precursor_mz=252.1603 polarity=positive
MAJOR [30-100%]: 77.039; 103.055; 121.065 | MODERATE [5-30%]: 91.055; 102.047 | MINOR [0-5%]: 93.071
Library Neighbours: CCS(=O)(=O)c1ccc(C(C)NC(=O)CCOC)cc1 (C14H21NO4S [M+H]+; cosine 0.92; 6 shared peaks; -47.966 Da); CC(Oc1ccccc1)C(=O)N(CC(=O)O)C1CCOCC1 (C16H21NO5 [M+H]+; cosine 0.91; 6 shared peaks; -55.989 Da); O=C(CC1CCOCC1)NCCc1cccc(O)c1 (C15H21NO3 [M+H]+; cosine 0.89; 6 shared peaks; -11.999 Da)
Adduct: [M+H]+
Candidate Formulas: C7H21N7OS (+0.8 ppm), C14H21NO3 (+3.5 ppm), C12H23F2NS (+4.4 ppm); 9 CHNOPSFCl formulas within 10 ppm
Formula: C14H21NO3
Fragments: 121.065 C8H9O+, 103.055 C8H7+, 77.039 C6H5+
Smiles: Cc1ccc(CNC2(CCO)CCOC2)cc1O
Instrument: Bruker timsTOF Pro 2
Collision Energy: 60 eV
Ccs: 161.5
